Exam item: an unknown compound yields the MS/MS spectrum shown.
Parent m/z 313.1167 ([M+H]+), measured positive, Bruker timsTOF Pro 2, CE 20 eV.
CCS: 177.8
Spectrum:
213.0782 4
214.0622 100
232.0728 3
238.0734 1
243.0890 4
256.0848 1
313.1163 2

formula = C13H12N8O2
name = 1-phenyl-N3-[(1H-1,2,3,4-tetrazol-5-yl)methyl]-1H-pyrazole-3,5-dicarboxamide
smiles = NC(=O)c1cc(C(=O)NCc2nnn[nH]2)nn1-c1ccccc1
